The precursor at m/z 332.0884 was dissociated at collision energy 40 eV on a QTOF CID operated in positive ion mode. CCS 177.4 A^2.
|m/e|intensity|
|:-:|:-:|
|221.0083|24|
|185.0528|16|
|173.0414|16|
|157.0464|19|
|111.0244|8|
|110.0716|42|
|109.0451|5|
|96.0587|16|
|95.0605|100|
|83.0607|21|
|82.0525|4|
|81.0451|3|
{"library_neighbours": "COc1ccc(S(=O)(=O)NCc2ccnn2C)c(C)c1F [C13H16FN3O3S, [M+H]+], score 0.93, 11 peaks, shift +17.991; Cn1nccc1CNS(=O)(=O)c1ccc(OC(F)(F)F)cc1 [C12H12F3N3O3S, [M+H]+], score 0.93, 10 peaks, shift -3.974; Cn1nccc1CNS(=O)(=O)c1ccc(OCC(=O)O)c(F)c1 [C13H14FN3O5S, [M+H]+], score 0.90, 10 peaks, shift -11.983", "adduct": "[M+H]+", "candidate_formulas": "C13H15F2N3O3S (+2.7 ppm), C13H18FN3O2S2 (-4.0 ppm), C12H18Cl2F3N3 (-5.6 ppm); 72 CHNOPSFCl formulas within 10 ppm", "formula": "C13H15F2N3O3S", "rdbe": "7", "smiles": "Cn1nccc1CNS(=O)(=O)c1ccc(OCC(F)F)cc1"}
